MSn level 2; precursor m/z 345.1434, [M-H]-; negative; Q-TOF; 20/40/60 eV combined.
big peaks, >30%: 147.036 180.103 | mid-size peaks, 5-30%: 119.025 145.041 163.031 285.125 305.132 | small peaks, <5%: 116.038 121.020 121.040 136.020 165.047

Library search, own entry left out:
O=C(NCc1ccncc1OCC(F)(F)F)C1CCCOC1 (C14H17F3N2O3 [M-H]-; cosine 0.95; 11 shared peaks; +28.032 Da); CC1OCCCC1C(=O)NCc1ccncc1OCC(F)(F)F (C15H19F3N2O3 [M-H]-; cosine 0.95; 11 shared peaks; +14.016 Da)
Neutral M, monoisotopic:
346.1504
Elemental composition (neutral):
C16H21F3N2O3
Fragment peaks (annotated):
305.132 C16H18FN2O3-; 285.125 C16H17N2O3-; 165.047 C8H6FN2O-; 163.031 C8H4FN2O-; 145.041 C8H5N2O-; 119.025 C6H3N2O-
Number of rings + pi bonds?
6
2D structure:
CCC1OCCCC1C(=O)NCc1ccncc1OCC(F)(F)F
